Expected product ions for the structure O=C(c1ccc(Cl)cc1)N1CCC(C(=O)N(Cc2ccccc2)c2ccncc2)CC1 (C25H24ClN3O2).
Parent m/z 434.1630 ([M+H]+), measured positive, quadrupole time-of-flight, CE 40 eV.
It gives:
strong (>30%): 91.055 185.108
medium (5-30%): 138.995 186.107
CCS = 215.0
